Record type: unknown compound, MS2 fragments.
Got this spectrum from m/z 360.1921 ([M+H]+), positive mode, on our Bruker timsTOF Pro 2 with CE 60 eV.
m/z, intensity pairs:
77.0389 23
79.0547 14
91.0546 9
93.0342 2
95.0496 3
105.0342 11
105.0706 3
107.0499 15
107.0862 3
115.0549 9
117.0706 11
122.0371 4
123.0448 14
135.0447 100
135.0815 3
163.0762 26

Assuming [M+H]+, subtracting the adduct gives 360.1921 - 1.0073 = 359.1848 Da for the neutral.
For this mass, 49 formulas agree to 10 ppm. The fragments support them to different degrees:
C19H25N3O4 +0.9 ppm, 100%
C12H25N9O2S -1.0 ppm, 100%
C13H26N7O3P +3.8 ppm, 100%
C12H22FN9O3 +5.2 ppm, 100%
C17H24F3N3O2 +7.7 ppm, 100%
Rather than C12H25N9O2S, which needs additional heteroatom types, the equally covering C19H25N3O4 is selected (+0.9 ppm, RDBE 9).
The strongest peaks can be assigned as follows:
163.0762 C10H11O2+, loss of C9H15N3O2
135.0447 C8H7O2+, loss of C11H19N3O2
123.0448 C7H7O2+, loss of C12H19N3O2
107.0499 C7H7O+, loss of C12H19N3O3
105.0342 C7H5O+, loss of C12H21N3O3
79.0547 C6H7+, loss of C13H19N3O4
77.0389 C6H5+, loss of C13H21N3O4; phenyl
Compound: Cc1noc(CC2(O)CCCN(Cc3cccc4c3OCCCO4)C2)n1; Formula: C19H25N3O4
